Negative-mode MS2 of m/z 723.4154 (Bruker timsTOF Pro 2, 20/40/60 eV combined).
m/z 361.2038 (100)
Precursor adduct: [2M-H]-. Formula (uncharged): C22H26N4O. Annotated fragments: 361.2038 C22H25N4O-. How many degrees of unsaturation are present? 12.
